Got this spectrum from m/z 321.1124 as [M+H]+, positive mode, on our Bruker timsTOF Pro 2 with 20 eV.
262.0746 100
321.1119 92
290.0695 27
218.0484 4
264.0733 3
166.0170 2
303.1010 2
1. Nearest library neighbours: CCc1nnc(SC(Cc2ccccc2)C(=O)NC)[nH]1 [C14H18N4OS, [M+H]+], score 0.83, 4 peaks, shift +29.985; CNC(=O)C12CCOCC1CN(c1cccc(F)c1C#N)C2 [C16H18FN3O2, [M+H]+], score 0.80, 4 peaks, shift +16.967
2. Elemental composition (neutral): C15H17ClN4O2
3. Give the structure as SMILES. CNC(=O)C12CCOCC1CN(c1nccc(C#N)c1Cl)C2
